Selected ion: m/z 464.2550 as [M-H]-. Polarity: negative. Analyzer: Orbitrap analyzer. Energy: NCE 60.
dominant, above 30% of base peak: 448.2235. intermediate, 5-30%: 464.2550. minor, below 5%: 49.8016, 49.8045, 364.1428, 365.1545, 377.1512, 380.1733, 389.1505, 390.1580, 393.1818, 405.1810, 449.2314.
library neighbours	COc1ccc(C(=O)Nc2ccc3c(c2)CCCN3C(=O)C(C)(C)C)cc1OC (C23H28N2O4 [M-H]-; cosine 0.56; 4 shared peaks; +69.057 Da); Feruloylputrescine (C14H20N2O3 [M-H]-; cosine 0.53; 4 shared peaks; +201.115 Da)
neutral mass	465.2641
formula	C28H31N7
fragments	449.2314 C27H27N7-, 448.2235 C27H26N7-, 405.1810 C25H21N6-, 393.1818 C24H21N6-
groups	tertiary amine, aniline nitrogen, benzene ring, piperazine, imidazole
name	Methylproamine
smiles	Cc1cc(N(C)C)ccc1-c1nc2ccc(-c3nc4ccc(N5CCN(C)CC5)cc4[nH]3)cc2[nH]1
